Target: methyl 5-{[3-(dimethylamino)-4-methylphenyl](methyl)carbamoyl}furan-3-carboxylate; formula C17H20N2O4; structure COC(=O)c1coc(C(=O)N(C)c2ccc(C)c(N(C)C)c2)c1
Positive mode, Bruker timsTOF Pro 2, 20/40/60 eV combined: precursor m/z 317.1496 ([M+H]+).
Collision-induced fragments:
(106.0292 4), (166.0504 19), (171.0924 9), (186.1155 6), (199.0873 22), (213.1028 6), (214.1106 30), (227.0825 13), (241.0982 11), (242.1052 20), (270.1005 12), (317.1504 100)
CCS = 183.9
